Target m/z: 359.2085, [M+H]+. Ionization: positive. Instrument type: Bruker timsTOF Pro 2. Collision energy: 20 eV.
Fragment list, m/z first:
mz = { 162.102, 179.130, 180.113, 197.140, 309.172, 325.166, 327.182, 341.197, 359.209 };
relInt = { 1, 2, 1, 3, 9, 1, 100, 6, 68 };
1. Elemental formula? C19H26N4O3
2. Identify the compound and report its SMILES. COCc1cccc(CC(=O)NCC2CC(c3nncn3C)CC2O)c1
